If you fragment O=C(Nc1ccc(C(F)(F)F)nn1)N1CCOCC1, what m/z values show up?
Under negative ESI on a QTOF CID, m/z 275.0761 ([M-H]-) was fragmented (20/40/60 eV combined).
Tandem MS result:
strong: [162.028 188.008 275.076]
medium: [94.010 112.000]
weak: [114.015 132.006]
